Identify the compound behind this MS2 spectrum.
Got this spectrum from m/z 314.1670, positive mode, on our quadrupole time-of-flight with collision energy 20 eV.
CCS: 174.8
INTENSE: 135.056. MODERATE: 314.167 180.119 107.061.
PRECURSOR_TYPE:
[M+H]+
Identify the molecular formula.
C18H20FN3O
Candidate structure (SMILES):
O=C(CCc1ccncn1)N1CCC(Cc2ccc(F)cc2)C1
